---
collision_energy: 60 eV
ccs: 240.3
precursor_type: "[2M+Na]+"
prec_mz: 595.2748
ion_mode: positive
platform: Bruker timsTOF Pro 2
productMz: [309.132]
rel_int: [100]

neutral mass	286.1430
formula	C15H18N4O2
